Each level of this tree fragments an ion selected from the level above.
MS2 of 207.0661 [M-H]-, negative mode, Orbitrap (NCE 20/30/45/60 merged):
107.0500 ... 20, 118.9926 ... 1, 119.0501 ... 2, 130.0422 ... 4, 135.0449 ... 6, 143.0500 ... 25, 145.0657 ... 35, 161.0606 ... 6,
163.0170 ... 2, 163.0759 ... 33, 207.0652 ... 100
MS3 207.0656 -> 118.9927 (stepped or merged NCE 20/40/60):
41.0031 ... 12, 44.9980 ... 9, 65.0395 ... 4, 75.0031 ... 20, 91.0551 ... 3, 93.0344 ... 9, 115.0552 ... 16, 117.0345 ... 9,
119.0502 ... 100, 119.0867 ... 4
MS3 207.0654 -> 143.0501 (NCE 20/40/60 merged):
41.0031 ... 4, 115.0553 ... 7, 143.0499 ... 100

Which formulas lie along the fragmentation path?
C11H11O4- -(CH4O3)-> C10H7O-
What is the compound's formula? C11H12O4. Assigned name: 1,5-dihydroxy-5,6,7,8-tetrahydronaphthalene-2-carboxylic acid. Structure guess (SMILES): O=C(O)c1ccc2c(c1O)CCCC2O.
